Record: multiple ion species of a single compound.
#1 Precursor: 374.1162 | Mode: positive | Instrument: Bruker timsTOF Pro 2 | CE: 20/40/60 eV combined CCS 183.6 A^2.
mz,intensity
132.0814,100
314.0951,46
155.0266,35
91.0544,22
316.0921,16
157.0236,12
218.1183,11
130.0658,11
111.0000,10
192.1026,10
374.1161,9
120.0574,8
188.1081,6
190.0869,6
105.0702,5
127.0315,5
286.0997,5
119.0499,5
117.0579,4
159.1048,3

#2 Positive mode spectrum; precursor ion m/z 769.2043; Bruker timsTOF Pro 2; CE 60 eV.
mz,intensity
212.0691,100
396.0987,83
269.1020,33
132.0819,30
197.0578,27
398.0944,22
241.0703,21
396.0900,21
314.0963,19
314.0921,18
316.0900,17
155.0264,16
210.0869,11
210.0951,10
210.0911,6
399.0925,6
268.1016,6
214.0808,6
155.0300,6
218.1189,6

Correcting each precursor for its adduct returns 373.1089 from 374.1162 as [M+H]+, 373.1075 from 769.2043 as [2M+Na]+.
Q: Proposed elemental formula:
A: C20H20ClNO4
Q: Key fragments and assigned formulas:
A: from the [M+H]+ precursor, 314.0951 C18H17ClNO2+; 218.1183 C13H16NO2+; 155.0266 C8H8ClO+; 132.0814 C9H10N+; 91.0544 C7H7+
Q: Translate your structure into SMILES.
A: C1Cc2ccccc2C(C(=O)OC)N1C(=O)C(C)Oc1ccccc1Cl
